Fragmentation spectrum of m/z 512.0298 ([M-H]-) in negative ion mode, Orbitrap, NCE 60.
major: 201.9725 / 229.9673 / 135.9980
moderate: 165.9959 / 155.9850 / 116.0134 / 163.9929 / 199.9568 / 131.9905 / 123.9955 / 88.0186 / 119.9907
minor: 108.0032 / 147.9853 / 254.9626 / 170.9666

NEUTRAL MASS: 513.0373
FRAGMENTS: 123.9955 C6H3ClN-; 88.0186 C6H2N-
FORMULA: C21H15ClF3N3O5S
GROUPS: ester; ketone; aniline nitrogen; nitro; benzene ring; thiophene; trifluoromethyl
SMILES: CCOC(=O)c1c(Nc2ccccc2C(F)(F)F)sc(C(=O)c2ccc(Cl)c([N+](=O)[O-])c2)c1N
